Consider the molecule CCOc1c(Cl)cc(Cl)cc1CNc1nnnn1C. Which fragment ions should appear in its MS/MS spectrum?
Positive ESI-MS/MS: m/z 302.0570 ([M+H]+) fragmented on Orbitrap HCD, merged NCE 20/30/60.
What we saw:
139.0055 (10%); 146.9761 (12%); 158.9762 (7%);
174.9711 (93%); 203.0024 (100%); 302.0570 (35%)
